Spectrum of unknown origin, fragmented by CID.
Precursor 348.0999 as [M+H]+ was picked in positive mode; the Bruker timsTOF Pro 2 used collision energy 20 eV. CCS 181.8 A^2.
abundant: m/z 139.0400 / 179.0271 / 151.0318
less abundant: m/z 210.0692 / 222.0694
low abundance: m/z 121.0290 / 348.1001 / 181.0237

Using [M+H]+, the arithmetic 348.0999 - 1.0073 gives 347.0926 Da for M.
Mass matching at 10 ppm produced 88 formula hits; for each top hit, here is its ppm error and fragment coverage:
C18H18ClNO4 +0.5 ppm, 100%
C13H15F2N3O6 -0.8 ppm, 100%
C17H18NO5P +1.0 ppm, 100%
C17H10FN7O -1.3 ppm, 100%
C16H14FN3O5 +2.5 ppm, 100%
On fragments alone C18H18ClNO4 and C13H15F2N3O6 are a draw. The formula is C18H18ClNO4 (+0.5 ppm, RDBE 10).
Breaking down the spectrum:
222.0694 C12H13ClNO+, loss of C6H6O3
210.0692 C11H13ClNO+, loss of C7H6O3
179.0271 C10H8ClO+, loss of C8H11NO3
151.0318 C9H8Cl+, loss of C9H11NO4
139.0400 C7H7O3+, loss of C11H12ClNO
Substructures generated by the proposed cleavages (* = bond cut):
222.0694 *CN(C)C(=O)C1(c2cccc(Cl)c2)CC1
210.0692 *N(C)C(=O)C1(c2cccc(Cl)c2)CC1
179.0271 *C(=O)C1(c2cccc(Cl)c2)CC1
151.0318 *C1(c2cccc(Cl)c2)CC1
Assigned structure Cc1oc(CN(C)C(=O)C2(c3cccc(Cl)c3)CC2)cc1C(=O)O; molecular formula C18H18ClNO4.
